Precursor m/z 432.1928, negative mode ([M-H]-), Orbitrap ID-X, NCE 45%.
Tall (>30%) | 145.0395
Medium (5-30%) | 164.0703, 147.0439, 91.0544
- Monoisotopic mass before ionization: 433.2002
- Molecular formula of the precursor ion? C25H26N3O4-
- So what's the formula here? C25H27N3O4
- Double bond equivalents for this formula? 14
- Functional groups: carboxylic acid, amide, benzene ring, pyrimidine
- SMILES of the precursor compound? O=C(NC(Cc1ccccc1)C(=O)O)C1CCC(Cn2cnc3ccccc3c2=O)CC1
- State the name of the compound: N-()trans-4-)(4-oxoquinazolin-3(4H)-yl)methyl(cyclohexylcarbonyl)-L-phenylalanine
